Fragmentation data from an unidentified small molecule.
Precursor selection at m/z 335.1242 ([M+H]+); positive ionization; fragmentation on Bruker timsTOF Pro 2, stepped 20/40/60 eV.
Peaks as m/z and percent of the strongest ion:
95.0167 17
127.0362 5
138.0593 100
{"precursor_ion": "C14H21F2N2O3S+", "fragments": "138.0593 C4H12NO2S+; 127.0362 C7H5F2+; 95.0167 C2H7O2S+", "formula": "C14H20F2N2O3S", "rdbe": "5", "groups": "sulfone, urea, benzene ring, aryl fluoride", "smiles": "CC(CNC(=O)N(C)CCS(C)(=O)=O)c1ccc(F)c(F)c1"}
